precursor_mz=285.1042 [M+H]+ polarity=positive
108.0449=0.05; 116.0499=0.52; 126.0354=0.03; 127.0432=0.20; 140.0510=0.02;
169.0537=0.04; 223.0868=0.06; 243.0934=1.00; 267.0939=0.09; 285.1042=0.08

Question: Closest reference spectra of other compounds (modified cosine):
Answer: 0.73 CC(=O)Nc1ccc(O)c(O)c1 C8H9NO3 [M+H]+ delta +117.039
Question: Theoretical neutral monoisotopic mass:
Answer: 284.0961
Question: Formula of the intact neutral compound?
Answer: C16H13FN2O2
Question: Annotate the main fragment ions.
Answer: 243.0934 C14H12FN2O+; 127.0432 C6H6FNO+; 116.0499 C8H6N+
Question: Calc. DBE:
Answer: 11
Question: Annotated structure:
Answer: CC(=O)Nc1ccc(OCc2cccc(C#N)c2)c(F)c1
Question: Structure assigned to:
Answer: N-{4-[(3-cyanophenyl)methoxy]-3-fluorophenyl}acetamide
Question: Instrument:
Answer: Bruker timsTOF Pro 2
Question: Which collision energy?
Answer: 20 eV
Question: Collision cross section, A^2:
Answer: 157.8
